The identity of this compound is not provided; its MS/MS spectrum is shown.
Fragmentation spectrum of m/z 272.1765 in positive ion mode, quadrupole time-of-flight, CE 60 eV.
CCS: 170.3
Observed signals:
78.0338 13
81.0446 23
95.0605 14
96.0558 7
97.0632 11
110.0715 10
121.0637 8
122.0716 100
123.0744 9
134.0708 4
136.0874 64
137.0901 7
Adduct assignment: [M+H]+
Formula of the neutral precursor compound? C16H21N3O
Elucidated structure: Cc1nnc(COc2cccc(C(C)C)c2)n1C1CC1
Give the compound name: 4-cyclopropyl-3-methyl-5-{[3-(propan-2-yl)phenoxy]methyl}-4H-1,2,4-triazole
